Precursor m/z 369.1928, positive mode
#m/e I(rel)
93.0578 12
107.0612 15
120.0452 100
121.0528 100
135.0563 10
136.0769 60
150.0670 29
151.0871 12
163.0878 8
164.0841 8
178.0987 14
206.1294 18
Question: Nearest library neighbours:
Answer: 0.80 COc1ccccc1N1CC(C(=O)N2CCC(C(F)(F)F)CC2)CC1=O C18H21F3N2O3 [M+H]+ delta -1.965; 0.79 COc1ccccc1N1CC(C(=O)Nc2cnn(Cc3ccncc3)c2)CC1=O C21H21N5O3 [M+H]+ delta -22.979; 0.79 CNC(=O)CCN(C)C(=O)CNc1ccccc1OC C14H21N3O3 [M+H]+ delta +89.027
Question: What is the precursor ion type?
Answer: [M+H]+
Question: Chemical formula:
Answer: C20H24N4O3
Question: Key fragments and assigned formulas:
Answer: 206.1294 C11H16N3O+, 150.0670 C7H8N3O+, 136.0769 C8H10NO+, 120.0452 C7H6NO+, 107.0612 C6H7N2+
Question: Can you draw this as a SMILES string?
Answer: CCn1cnc2c(c1=O)CCN(C1CCN(c3ccccc3OC)C1=O)C2
Question: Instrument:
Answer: Bruker timsTOF Pro 2
Question: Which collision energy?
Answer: 60 eV
Question: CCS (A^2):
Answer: 192.2
